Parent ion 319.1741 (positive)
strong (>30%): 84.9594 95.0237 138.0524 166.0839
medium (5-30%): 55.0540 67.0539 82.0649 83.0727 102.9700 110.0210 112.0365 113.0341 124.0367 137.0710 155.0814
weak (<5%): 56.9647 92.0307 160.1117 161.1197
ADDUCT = [M+H]+
CANDIDATE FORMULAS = C14H21F3N4O (+0.2 ppm), C9H19FN10O2 (-2.6 ppm), C11H22F4N4O2 (-3.3 ppm), C10H23N8O2P (-4.2 ppm), C19H26O2S (+4.6 ppm); 14 CHNOPSFCl formulas within 5 ppm
FORMULA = C14H21F3N4O
SMILES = C(=O)(NC1CCCN(CC(F)(F)F)C1)c1ccn(C(C)C)n1
INSTRUMENT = Orbitrap ID-X
COLLISION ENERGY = NCE 60%
